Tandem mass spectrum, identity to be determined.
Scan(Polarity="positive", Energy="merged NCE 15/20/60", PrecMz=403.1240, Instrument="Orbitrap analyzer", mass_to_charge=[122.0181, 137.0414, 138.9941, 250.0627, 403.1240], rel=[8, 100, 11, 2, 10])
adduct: [M+H]+
formula: C21H23ClN2O2S
name: 1-(2-CHLOROBENZOYL)-N-{[4-(METHYLSULFANYL)PHENYL]METHYL}PIPERIDINE-3-CARBOXAMIDE
smiles: c1(SC)ccc(CNC(=O)C2CCCN(C(=O)c3ccccc3Cl)C2)cc1
